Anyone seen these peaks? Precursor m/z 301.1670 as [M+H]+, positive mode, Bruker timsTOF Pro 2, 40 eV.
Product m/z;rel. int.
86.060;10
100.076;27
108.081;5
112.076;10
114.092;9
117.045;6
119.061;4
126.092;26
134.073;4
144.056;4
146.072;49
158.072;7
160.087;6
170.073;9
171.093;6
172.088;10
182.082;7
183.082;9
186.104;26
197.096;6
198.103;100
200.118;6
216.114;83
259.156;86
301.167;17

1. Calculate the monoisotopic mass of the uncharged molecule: 300.1586
2. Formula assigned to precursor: C16H21N4O2+
3. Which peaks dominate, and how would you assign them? 259.156 C14H19N4O+, 216.114 C12H14N3O+, 198.103 C12H12N3+
4. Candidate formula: C16H20N4O2
5. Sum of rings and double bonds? 9
6. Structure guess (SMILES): CC(=O)N1CCOC2CCN(c3nccc(C)c3C#N)CC21
